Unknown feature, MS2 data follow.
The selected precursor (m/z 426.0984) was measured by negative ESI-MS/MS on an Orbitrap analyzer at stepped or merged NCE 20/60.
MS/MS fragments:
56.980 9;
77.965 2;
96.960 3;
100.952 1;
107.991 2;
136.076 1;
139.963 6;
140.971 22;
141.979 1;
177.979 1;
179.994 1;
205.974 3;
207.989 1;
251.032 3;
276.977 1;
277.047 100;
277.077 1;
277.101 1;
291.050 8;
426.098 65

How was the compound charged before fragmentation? [M-H]-
Monoisotopic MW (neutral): 427.1058
What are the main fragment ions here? 277.047 C13H13N2OS2-
Loss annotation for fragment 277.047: C5H11NO2S
Provide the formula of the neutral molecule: C18H25N3O3S3
Which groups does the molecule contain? amide; sulfonamide; pyrrolidine; thiophene; thiazole
Proposed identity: 4-[4-METHYL-5-(PYRROLIDINE-1-CARBONYL)-1,3-THIAZOL-2-YL]-N-(2-METHYLBUTAN-2-YL)THIOPHENE-2-SULFONAMIDE
Any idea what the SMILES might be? c1(-c2csc(S(=O)(=O)NC(C)(C)CC)c2)nc(C)c(C(=O)N2CCCC2)s1
